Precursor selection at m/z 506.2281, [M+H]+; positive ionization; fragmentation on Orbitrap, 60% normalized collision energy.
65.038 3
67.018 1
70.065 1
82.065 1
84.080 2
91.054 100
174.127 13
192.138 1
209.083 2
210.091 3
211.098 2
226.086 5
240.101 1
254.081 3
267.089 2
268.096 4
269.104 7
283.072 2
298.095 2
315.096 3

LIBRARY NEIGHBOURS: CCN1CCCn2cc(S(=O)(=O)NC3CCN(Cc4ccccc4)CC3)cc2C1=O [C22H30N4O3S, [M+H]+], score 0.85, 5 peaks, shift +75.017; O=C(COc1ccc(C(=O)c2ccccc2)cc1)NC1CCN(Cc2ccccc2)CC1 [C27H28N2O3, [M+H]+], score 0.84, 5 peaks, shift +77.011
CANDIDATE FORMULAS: C19H41FN3O5PS2 (-0.2 ppm), C28H31N3O6 (-0.9 ppm), C21H37ClFN7S2 (-3.2 ppm), C18H38ClFN5O6P (-4.8 ppm), C25H41Cl2NO3S (+4.8 ppm); 123 CHNOPSFCl formulas within 5 ppm
FORMULA: C28H31N3O6
SMILES: O(C)C(=O)C1=C(C)NC(C)=C(C(=O)OC2CCCN(Cc3ccccc3)C2)C1c1cccc([N+](=O)[O-])c1
NAME: Benidipine
